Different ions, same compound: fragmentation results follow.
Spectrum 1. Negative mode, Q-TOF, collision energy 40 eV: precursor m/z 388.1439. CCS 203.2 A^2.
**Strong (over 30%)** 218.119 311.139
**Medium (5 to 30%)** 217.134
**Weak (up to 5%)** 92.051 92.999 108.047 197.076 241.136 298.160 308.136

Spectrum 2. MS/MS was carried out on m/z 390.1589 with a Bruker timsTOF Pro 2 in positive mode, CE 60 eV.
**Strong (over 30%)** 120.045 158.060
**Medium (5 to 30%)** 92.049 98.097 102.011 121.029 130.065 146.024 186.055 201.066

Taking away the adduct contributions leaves 389.1512 from 388.1439 as [M-H]-; 389.1516 from 390.1589 as [M+H]+.
{"formula": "C20H24ClN3O3", "fragments": "from the [M+H]+ precursor, 158.060 C10H8NO+, 146.024 C8H4NO2+, 121.029 C7H5O2+, 120.045 C7H6NO+, 92.049 C6H6N+", "smiles": "c1cc(NC(=O)CCc2c(C)noc2Cl)ccc1C(=O)N1CCCCCC1"}
